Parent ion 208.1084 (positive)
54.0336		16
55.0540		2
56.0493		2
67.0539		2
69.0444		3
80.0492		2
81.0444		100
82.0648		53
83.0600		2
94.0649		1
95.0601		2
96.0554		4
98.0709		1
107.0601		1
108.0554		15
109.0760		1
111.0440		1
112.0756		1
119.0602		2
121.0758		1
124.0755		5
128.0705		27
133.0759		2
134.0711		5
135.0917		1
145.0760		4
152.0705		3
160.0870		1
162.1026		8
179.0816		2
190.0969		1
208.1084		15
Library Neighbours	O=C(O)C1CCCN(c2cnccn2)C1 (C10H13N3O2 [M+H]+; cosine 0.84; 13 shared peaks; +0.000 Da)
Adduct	[M+H]+
Neutral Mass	207.1008
Candidate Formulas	C10H13N3O2 (+1.7 ppm), C7H14FN3O3 (-3.8 ppm)
Formula	C10H13N3O2
Smiles	O=C(O)C1CCN(c2cnccn2)CC1
Instrument	Orbitrap ID-X
Collision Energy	NCE 45
